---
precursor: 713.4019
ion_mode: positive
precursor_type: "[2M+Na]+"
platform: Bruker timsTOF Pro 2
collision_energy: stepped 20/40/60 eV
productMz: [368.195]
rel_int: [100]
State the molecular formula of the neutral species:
C19H27N3O3
